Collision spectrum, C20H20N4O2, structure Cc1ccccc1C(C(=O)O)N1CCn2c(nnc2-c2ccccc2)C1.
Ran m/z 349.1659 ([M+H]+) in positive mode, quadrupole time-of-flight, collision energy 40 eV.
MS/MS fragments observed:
mz[349.1669]=14 = C20H21N4O2+
mz[201.1146]=100 = C11H13N4+
mz[199.0989]=24 = C11H11N4+
mz[173.0950]=34
mz[172.0880]=40 = C10H10N3+
mz[158.0724]=23 = C9H8N3+
mz[121.0661]=7 = C8H9O+
mz[104.0511]=8 = C7H6N+
